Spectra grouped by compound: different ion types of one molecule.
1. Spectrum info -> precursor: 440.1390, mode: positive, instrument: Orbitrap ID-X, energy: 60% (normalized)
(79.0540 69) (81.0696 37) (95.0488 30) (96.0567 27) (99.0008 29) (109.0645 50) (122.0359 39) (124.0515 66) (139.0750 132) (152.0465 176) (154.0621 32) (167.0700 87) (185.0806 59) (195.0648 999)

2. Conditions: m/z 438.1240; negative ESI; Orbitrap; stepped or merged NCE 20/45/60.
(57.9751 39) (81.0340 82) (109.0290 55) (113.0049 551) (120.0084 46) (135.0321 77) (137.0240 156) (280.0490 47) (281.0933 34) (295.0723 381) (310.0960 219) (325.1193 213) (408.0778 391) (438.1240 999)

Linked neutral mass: 439.1317 from 440.1390 as [M+H]+, 439.1313 from 438.1240 as [M-H]-
formula	C21H21N5O4S
fragments	from the [M-H]- precursor, 408.0778 C19H14N5O4S-
smiles	COc1cc(C(=O)Nc2ccc(-c3nn4c(C)nnc4s3)cc2C)cc(OC)c1OC
name	3,4,5-trimethoxy-N-[2-methyl-4-(3-methyl[1,2,4]triazolo[3,4-b][1,3,4]thiadiazol-6-yl)phenyl]benzamide
